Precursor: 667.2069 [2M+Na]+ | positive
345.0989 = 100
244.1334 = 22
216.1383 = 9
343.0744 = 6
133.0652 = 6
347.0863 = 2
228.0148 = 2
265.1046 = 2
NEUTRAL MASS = 322.1100
FORMULA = C14H18N4O3S
FRAGMENTS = 345.0989 C14H18N4NaO3S+
SMILES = n1c(NCC2CCCN2S(C)(=O)=O)noc1-c1ccccc1
INSTRUMENT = Bruker timsTOF Pro 2
COLLISION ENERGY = stepped 20/40/60 eV
CCS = 246.5
